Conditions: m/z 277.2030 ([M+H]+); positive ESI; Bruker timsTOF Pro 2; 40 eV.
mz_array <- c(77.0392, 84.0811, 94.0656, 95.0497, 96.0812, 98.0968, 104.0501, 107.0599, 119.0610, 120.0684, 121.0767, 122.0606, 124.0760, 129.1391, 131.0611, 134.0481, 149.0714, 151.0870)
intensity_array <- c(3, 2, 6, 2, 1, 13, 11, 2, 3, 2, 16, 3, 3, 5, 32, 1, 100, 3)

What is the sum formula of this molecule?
C15H24N4O
Which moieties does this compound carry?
amide, secondary amine, piperidine, pyrimidine
Proposed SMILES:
CNCC1CCCN(C(=O)c2cncnc2C(C)C)C1
